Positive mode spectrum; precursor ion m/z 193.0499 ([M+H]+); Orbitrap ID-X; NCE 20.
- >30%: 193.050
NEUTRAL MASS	192.0423
FORMULA	C10H8O4
